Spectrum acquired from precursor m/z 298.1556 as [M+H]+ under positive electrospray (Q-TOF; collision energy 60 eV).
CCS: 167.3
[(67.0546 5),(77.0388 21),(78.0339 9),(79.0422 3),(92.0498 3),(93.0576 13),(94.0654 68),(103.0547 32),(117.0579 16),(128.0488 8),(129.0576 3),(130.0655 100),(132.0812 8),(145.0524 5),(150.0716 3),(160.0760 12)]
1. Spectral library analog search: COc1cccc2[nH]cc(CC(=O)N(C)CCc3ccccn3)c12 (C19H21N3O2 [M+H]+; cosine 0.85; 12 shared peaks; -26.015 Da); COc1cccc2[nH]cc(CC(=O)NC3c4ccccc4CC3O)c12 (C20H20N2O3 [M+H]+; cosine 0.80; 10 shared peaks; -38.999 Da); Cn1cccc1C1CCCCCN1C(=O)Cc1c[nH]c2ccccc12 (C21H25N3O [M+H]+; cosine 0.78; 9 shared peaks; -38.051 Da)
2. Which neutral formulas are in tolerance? C14H20FN3O3 (-1.8 ppm), C17H19N3O2 (+2.0 ppm), C12H20ClN7 (+4.9 ppm), C14H23N3O2S (-9.3 ppm); 22 CHNOPSFCl formulas within 10 ppm
3. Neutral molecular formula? C17H19N3O2
4. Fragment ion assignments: 160.0760 C10H10NO+, 132.0812 C9H10N+, 130.0655 C9H8N+, 117.0579 C8H7N+, 94.0654 C6H8N+, 93.0576 C6H7N+, 78.0339 C5H4N+, 77.0388 C6H5+
5. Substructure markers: 130.0655 = indolylmethyl (quinolinium); 77.0388 = phenyl
6. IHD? 10
7. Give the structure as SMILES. COc1cccc2[nH]cc(CC(=O)NCCc3ccc[nH]3)c12
